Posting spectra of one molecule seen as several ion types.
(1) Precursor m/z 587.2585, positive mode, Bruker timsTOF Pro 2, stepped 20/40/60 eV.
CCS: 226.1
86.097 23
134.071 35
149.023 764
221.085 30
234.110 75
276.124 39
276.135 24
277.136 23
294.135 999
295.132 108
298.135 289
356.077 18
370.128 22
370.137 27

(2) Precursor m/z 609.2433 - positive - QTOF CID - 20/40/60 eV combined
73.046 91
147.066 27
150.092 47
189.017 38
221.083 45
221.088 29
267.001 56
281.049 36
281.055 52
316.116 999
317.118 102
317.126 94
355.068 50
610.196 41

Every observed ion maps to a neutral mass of 293.1256 from 587.2585 as [2M+H]+, 293.1270 from 609.2433 as [2M+Na]+.
FORMULA	C15H19NO5
FRAGMENTS	from the [2M+Na]+ precursor, 316.116 C15H19NNaO5+; 150.092 C9H12NO+
SMILES	CC(C)CN(CCC(=O)O)C(=O)c1cccc2c1OCO2
NAME	3-[1-(1,3-dioxaindan-4-yl)-N-(2-methylpropyl)formamido]propanoic acid
